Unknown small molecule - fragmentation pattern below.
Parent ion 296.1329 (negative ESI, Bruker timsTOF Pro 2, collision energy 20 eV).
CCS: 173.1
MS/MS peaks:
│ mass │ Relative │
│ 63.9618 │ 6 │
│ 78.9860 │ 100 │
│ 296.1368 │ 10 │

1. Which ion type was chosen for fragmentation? [M-H]-
2. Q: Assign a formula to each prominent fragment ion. 78.9860 CH3O2S-, 63.9618 O2S-
3. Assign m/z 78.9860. CH3O2S-
4. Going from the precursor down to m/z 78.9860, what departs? C14H19NO
5. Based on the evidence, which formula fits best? C15H23NO3S
6. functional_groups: amide, sulfone, benzene ring
7. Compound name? 3-methanesulfonyl-N-[1-(4-methylphenyl)butan-2-yl]propanamide
8. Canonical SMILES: CCC(Cc1ccc(C)cc1)NC(=O)CCS(C)(=O)=O
